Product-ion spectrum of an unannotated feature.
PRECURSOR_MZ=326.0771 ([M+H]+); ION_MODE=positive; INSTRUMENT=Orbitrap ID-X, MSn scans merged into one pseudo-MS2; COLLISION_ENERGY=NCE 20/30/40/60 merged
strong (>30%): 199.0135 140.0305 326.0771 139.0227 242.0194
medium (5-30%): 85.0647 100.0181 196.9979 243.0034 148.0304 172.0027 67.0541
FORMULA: C14H13F2N3O2S
SMILES: O=C(NCC1CCCO1)c1nnc(-c2c(F)cccc2F)s1
